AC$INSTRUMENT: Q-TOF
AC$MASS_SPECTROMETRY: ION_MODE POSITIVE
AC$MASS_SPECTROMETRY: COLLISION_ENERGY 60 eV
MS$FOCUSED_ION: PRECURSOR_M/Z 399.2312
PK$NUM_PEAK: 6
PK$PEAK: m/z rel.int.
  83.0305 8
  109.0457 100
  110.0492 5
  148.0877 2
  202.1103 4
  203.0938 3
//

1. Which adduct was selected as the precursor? [M+H]+
2. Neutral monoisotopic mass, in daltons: 398.2230
3. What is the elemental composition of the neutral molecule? C21H27FN6O
4. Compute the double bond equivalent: 11
5. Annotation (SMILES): Cc1nn(C)c(C)c1-c1cc(C(=O)N(CCN(C)C)Cc2ccc(F)cc2)[nH]n1
